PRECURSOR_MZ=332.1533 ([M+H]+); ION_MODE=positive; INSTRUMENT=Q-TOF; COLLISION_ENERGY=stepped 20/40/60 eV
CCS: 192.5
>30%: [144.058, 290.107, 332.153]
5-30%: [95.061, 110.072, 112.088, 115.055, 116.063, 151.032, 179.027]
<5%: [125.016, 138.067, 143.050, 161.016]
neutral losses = C3H6 (propene) to 290.107
formula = C18H22ClN3O
groups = amide, benzene ring, pyrazole, aryl chloride
smiles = Cc1nn(C(C)C)c(C)c1NC(=O)C1CC1c1cccc(Cl)c1
name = 2-(3-chlorophenyl)-N-[3,5-dimethyl-1-(propan-2-yl)-1H-pyrazol-4-yl]cyclopropane-1-carboxamide
